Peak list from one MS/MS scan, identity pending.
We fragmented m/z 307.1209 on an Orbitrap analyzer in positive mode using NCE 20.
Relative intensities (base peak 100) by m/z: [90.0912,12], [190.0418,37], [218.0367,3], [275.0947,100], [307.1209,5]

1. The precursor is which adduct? [M+H]+
2. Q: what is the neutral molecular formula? C16H19ClN2O2
3. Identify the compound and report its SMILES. COCCCNC(=O)Cc1cccn1-c1cccc(Cl)c1
4. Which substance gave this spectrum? 2-[1-(3-chlorophenyl)-1H-pyrrol-2-yl]-N-(3-methoxypropyl)acetamide
